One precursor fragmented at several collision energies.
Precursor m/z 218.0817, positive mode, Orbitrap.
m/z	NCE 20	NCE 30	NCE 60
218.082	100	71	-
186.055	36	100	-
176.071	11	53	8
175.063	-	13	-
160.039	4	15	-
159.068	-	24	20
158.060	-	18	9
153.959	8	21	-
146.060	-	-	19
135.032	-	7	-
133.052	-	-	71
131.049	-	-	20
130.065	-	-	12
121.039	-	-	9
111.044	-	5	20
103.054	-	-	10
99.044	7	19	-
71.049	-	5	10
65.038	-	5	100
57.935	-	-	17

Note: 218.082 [C12H12NO3+] is the top peak at low CE, replaced by 65.038 [C5H5+] once the energy is high.
1. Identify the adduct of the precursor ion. [M+H-H2O]+
2. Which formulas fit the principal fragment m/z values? 186.055 C11H8NO2+; 176.071 C10H10NO2+; 175.063 C10H9NO2+; 160.039 C9H6NO2+; 159.068 C10H9NO+; 158.060 C10H8NO+; 146.060 C9H8NO+; 133.052 C8H7NO+
3. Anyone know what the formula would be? C12H13NO4
4. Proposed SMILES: COC(=O)CC1CC(c2ccc(O)cc2)=NO1
5. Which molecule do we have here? 3-(4-HYDROXYPHENYL)-4,5-DIHYDRO-5-ISOXAZOLE-ACETIC ACID METHYL ESTER
